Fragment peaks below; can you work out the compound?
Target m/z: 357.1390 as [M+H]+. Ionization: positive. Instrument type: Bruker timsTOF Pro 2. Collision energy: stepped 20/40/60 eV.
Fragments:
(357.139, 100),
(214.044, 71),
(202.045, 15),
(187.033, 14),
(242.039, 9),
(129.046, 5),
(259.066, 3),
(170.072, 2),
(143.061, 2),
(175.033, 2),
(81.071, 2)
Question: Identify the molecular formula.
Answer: C18H20N4O2S
Question: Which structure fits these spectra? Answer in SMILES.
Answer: O=C(Cn1c(-c2cscn2)nc2ccccc21)NC1CCCOCC1
